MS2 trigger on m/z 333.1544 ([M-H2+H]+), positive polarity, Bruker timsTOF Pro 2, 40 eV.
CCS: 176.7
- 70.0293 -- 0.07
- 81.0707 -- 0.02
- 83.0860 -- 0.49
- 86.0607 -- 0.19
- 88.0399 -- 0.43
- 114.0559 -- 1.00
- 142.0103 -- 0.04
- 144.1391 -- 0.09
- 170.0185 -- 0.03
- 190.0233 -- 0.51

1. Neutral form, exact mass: 334.1641
2. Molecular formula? C16H22N4O4
3. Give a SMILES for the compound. COC(=O)CC(C)C(=O)NCc1c(C)nc2c(c1C)c(=O)[nH]n2C
